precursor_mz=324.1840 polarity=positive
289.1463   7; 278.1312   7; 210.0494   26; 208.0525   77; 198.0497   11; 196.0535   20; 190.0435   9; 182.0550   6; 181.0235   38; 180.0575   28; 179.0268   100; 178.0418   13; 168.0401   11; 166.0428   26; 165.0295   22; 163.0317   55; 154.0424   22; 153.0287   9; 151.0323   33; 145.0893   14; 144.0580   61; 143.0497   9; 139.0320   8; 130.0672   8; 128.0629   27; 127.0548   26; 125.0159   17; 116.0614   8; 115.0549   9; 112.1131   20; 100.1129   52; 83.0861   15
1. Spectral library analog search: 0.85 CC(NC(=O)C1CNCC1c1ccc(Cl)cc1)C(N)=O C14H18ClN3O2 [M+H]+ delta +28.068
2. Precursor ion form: [M+H]+
3. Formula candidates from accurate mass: C17H26ClN3O (+0.9 ppm), C13H27FN3O3P (-2.1 ppm), C15H30FNOS2 (+4.5 ppm), C10H23ClFN9 (+5.6 ppm), C12H26FN5O2S (-7.4 ppm); 23 CHNOPSFCl formulas within 10 ppm
4. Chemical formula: C17H26ClN3O
5. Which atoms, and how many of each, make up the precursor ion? C17H27ClN3O+
6. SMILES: CCC(N)(CC)CNC(=O)C1CNCC1c1ccc(Cl)cc1
7. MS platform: Bruker timsTOF Pro 2
8. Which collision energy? 40 eV
9. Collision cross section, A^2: 184.2
